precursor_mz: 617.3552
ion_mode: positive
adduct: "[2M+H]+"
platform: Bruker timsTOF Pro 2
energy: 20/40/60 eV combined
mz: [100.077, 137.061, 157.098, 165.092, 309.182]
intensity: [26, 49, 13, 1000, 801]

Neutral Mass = 308.1736
Formula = C16H24N2O4
Smiles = CCOc1cc(CNC(=O)C2NCCOC2C)ccc1OC
